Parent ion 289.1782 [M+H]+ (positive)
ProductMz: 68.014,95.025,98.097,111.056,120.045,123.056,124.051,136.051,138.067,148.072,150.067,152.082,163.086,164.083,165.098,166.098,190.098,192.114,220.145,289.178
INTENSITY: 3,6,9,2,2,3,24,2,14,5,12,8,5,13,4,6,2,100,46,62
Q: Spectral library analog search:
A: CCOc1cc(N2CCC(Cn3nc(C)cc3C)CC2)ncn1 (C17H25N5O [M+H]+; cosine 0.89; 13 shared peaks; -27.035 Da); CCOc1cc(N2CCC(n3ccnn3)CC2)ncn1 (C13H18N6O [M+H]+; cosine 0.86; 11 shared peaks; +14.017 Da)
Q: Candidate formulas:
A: C12H25N4O2P (-2.0 ppm), C14H20N6O (+3.7 ppm), C19H22F2 (+6.8 ppm), C9H20F4N6 (+8.2 ppm), C15H25FO4 (-9.6 ppm); 15 CHNOPSFCl formulas within 10 ppm
Q: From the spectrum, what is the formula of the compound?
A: C14H20N6O
Q: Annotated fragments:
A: 148.072 C7H8N4+
Q: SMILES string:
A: CCOc1cc(N2CCC(Cn3ccnn3)CC2)ncn1
Q: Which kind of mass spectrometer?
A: Bruker timsTOF Pro 2
Q: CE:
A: 20/40/60 eV combined
Q: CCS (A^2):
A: 165.4
